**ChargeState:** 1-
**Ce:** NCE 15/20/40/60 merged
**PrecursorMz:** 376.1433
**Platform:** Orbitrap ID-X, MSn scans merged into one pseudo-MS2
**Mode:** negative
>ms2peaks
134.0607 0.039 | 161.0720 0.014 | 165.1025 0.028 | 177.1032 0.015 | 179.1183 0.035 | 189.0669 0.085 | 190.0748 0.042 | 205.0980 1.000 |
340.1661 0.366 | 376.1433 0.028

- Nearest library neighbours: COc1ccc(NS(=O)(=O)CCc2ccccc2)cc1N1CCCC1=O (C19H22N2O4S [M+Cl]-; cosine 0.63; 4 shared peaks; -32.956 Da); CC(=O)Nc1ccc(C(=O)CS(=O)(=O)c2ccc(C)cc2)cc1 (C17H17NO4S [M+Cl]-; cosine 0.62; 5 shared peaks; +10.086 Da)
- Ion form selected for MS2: [M+Cl]-
- Predicted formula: C19H23N3O3
- rdbe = 10
- Identify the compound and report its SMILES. CC(=O)c1cccc(NC(=O)Cn2c(C)nc(C(C)(C)C)cc2=O)c1
